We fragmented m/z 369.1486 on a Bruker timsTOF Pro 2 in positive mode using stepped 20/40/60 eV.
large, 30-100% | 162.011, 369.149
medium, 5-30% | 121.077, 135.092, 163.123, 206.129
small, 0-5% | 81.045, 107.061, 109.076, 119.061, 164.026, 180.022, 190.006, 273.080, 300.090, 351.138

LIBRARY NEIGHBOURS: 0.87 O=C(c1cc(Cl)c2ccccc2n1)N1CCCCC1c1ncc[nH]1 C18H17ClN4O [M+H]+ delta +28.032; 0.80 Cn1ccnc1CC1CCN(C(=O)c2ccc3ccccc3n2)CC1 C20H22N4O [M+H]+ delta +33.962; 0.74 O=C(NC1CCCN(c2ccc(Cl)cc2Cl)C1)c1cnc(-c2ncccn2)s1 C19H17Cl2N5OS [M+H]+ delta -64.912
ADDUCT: [M+H]+
FORMULA: C20H21ClN4O
FRAGMENTS: 206.129 C11H16N3O+, 163.123 C10H15N2+, 162.011 C9H5ClN+
SMILES: CCn1ccnc1C1CCCCN1C(=O)c1ccc2ccc(Cl)cc2n1
